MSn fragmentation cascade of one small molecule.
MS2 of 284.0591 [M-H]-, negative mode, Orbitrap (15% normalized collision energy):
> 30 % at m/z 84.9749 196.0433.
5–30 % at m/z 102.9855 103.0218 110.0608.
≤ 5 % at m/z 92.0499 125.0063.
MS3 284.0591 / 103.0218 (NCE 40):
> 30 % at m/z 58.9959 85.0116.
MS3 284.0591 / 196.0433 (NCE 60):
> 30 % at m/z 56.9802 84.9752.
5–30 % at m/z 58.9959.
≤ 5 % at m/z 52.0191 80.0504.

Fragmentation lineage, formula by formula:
C12H14NO5S-, minus C8H7NO4 gives C4H7OS-
C12H14NO5S-, minus C3H4O3 gives C9H10NO2S-
FORMULA	C12H15NO5S
SMILES	C1(C(C)O)C(=O)N2C(C(=O)O)=C(C3CCCO3)SC12
NAME	faropenem
